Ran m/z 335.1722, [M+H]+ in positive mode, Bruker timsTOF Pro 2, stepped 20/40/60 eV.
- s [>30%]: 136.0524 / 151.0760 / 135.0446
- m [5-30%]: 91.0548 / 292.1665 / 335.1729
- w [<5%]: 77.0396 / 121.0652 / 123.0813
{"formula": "C16H22N4O4", "smiles": "N(C(=O)NCc1cccc(OC)c1OC)c1ccn(CCOC)n1"}
